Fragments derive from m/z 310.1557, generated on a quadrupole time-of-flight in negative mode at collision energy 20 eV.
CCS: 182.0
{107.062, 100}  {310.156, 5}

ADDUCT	[M-H-H2O]-
NEUTRAL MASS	329.1739
FORMULA	C18H23N3O3
SMILES	CCn1ccnc1C1OCCC1NC(=O)C(OC)c1ccccc1
